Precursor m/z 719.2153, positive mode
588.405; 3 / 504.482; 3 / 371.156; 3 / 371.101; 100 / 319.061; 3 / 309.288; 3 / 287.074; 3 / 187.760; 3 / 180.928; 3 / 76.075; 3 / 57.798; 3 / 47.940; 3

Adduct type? [2M+Na]+. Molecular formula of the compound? C17H17FN2O5. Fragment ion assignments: 371.101 C17H17FN2NaO5+. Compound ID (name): 1-[5-(4-fluorophenyl)-1,3-oxazole-4-carbonyl]-2-(methoxymethyl)pyrrolidine-2-carboxylic acid. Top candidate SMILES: COCC1(C(=O)O)CCCN1C(=O)c1ncoc1-c1ccc(F)cc1. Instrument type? Bruker timsTOF Pro 2. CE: 20/40/60 eV combined. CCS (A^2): 291.2.
